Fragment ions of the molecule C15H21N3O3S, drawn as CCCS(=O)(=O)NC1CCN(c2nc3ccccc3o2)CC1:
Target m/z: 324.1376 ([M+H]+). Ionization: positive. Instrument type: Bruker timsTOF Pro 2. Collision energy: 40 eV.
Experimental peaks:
120.045 [4] <C7H6NO+>
134.048 [7] <C7H6N2O+>
135.055 [4] <C7H7N2O+>
144.081 [3]
147.056 [100] <C8H7N2O+>
159.056 [2] <C9H7N2O+>
161.072 [7] <C9H9N2O+>
173.072 [36] <C10H9N2O+>
200.094 [4] <C12H12N2O+>
201.103 [33] <C12H13N2O+>
324.137 [3] <C15H22N3O3S+>
